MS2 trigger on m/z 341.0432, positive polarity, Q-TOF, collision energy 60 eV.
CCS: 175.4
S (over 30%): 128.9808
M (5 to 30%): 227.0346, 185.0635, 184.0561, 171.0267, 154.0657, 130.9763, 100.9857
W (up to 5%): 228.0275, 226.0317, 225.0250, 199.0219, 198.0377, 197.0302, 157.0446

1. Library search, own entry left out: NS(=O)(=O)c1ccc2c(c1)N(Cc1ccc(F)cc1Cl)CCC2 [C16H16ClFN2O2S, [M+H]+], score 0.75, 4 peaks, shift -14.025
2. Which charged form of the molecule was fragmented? [M+H]+
3. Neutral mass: 340.0352
4. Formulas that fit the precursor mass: C8H19Cl2N2O6P (+0.4 ppm), C9H16F3O6PS (+0.6 ppm), C14H13FN2O3S2 (+2.2 ppm), C19H13FOS2 (-9.6 ppm); 135 CHNOPSFCl formulas within 10 ppm
5. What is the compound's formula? C14H13FN2O3S2
6. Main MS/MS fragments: 226.0317 C13H8NOS+; 128.9808 C5H2FOS+; 100.9857 C4H2FS+
7. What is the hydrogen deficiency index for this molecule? 9
8. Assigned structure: O=C(c1sccc1F)N1CCc2ccc(S(=O)(=O)NC)cc21
